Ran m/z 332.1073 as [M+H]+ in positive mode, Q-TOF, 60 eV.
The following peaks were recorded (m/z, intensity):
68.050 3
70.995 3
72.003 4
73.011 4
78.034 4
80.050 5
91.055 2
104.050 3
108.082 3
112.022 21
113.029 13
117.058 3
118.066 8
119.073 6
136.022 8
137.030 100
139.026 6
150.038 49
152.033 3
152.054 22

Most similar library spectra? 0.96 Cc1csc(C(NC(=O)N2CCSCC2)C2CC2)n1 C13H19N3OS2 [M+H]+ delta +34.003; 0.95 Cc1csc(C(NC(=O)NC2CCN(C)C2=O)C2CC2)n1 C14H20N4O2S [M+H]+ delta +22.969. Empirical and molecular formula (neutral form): C16H17N3O3S. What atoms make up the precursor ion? C16H18N3O3S+. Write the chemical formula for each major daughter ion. 152.054 C8H10NS+; 150.038 C8H8NS+; 137.030 C7H7NS+. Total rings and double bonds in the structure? 10. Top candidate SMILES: Cc1csc(C(NC(=O)c2ccc(C(=O)O)c(C)n2)C2CC2)n1.
